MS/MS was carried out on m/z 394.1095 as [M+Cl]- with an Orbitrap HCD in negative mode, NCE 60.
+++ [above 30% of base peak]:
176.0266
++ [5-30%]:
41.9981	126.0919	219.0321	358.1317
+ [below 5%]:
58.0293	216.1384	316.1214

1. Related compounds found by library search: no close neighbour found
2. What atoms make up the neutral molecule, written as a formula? C19H22ClN3O2
3. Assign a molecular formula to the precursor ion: C19H22Cl2N3O2-
4. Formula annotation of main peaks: 219.0321 C11H8ClN2O-, 176.0266 C10H7ClN-, 41.9981 CNO-
5. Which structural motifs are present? amide; benzene ring; aryl chloride
6. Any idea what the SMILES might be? CC(=O)NC1CCC(NC(=O)c2cc(-c3ccc(Cl)cc3)c[nH]2)CC1
